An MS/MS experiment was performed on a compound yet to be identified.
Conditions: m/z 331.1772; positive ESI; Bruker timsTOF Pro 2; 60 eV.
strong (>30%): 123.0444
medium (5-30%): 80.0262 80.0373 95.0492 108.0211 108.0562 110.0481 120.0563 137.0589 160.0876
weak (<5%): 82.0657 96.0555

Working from [M+H]+: M = 331.1772 - 1.0073 = 330.1699 Da.
With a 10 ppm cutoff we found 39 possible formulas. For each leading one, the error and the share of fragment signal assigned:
C10H22N10OS +0.1 ppm, 100%
C14H23FN4O4 -1.2 ppm, 100%
C17H22N4O3 +2.2 ppm, 100%
C15H27N2O4P -2.8 ppm, 100%
Tie-break: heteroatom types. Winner C17H22N4O3 (+2.2 ppm, RDBE 9); runner-up C10H22N10OS needs more element kinds.
My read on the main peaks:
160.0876 C9H10N3+, loss of C8H13NO3
137.0589 C8H9O2+, loss of C9H14N4O
123.0444 C7H7O2+, loss of C10H16N4O
120.0563 C6H6N3+, loss of C11H17NO3
95.0492 C6H7O+, loss of C11H16N4O2
Fragment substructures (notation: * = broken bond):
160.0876 *CC1CC(*)CN1c1ccncn1
123.0444 *C(=O)c1ccoc1CC
95.0492 *c1ccoc1CC
Structure: CCc1occc1C(=O)NCC1CC(OC)CN1c1ccncn1 (C17H22N4O3).
